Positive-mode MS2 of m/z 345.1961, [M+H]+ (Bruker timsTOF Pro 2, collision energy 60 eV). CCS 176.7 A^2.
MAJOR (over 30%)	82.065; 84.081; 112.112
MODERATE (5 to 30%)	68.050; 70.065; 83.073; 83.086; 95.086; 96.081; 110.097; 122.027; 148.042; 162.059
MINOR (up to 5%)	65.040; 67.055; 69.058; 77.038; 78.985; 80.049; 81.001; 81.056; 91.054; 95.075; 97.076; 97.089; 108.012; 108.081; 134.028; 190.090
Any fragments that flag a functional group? 84.081 = tetrahydropyridinium (piperidine type). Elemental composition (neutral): C15H28N4O3S. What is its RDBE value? 4. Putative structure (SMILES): N#CCCN(C)C(=O)C(C)NC1CCN(S(C)(=O)=O)CC1CC. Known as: N-(2-cyanoethyl)-2-[(3-ethyl-1-methanesulfonylpiperidin-4-yl)amino]-N-methylpropanamide.
